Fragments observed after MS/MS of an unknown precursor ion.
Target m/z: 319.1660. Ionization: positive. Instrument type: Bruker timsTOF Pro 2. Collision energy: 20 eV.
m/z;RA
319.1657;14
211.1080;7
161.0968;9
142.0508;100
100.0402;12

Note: [M+H]+ assumed; M = 319.1660 - 1.0073 = 318.1587 Da.
Tolerance 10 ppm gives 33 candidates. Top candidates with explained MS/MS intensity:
C10H22N8O2S +0.3 ppm, 100%
C17H22N2O4 +2.4 ppm, 100%
C11H23N6O3P +5.7 ppm, 100%
C10H19FN8O3 +7.3 ppm, 100%
Parsimony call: C17H22N2O4 (+2.4 ppm, RDBE 8) beats C10H22N8O2S, which covers the fragments equally but needs more heteroatom kinds.
Formulas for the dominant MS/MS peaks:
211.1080 C10H15N2O3+, loss of C7H8O
161.0968 C11H13O+, loss of C6H10N2O3
142.0508 C6H8NO3+, loss of C11H15NO
100.0402 C4H6NO2+, loss of C13H17NO2
Product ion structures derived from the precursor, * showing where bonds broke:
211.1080 *C1CCCN1C(=O)CCN1CCOC1=O
161.0968 *CCCC(*)c1ccc(OC)cc1
142.0508 *C(=O)CCN1CCOC1=O
100.0402 *CN1CCOC1=O
Taken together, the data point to COc1ccc(C2CCCN2C(=O)CCN2CCOC2=O)cc1 (C17H22N2O4).
